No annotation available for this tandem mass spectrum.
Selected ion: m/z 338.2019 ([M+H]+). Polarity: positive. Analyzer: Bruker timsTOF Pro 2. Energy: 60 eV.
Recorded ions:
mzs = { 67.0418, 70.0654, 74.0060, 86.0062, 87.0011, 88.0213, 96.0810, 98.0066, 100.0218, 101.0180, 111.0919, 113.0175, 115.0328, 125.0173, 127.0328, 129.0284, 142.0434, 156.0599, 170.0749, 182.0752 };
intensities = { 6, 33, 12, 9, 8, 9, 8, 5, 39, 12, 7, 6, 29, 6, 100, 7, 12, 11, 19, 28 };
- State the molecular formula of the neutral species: C16H27N5OS
- Any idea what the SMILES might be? CCc1nsc(N2CCCN(CC(=O)N(C)CC3CC3)CC2)n1
